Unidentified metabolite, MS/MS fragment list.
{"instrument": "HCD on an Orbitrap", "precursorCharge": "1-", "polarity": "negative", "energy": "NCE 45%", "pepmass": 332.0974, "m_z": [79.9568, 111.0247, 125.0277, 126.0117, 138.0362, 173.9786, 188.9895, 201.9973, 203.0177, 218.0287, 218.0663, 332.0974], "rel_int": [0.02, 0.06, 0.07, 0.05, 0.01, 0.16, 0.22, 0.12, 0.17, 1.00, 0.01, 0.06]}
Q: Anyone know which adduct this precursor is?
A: [M-H]-
Q: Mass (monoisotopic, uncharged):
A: 333.1046
Q: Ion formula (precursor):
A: C14H19FNO5S-
Q: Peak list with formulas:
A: 218.0287 C8H9FNO3S-, 111.0247 C6H4FO-
Q: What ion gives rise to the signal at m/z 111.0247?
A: C6H4FO-
Q: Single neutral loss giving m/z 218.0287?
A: C6H10O2
Q: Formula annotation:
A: C14H20FNO5S
Q: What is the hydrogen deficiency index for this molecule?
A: 5
Q: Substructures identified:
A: alcohol; sulfonamide; benzene ring; aryl fluoride
Q: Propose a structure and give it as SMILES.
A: c1(F)cc(S(=O)(=O)NCC2(O)CCOCC2)ccc1OCC
